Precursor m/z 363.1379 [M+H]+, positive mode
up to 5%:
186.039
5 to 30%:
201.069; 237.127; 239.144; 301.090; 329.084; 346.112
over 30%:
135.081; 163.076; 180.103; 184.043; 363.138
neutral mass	362.1300
formula	C18H22N2O4S
fragments	184.043 C8H10NO2S+, 180.103 C10H14NO2+, 135.081 C9H11O+
smiles	COc1cc(CC(=O)NC(C)c2cccc(S(N)(=O)=O)c2)ccc1C
instrument	Bruker timsTOF Pro 2
collision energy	20 eV
ccs	187.8
